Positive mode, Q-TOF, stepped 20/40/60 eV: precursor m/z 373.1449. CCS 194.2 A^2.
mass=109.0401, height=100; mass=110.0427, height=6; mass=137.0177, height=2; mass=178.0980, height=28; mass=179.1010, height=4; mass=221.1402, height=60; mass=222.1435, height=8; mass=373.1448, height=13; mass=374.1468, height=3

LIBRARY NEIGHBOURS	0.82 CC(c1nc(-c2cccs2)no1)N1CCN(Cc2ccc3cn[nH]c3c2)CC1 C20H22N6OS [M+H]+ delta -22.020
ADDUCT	[M+H]+
FORMULA	C17H20N6O2S
NAME	1-methyl-N-(1-{[3-(thiophen-3-yl)-1,2,4-oxadiazol-5-yl]methyl}piperidin-4-yl)-1H-pyrazole-4-carboxamide
SMILES	C(=O)(NC1CCN(Cc2nc(-c3ccsc3)no2)CC1)c1cnn(C)c1
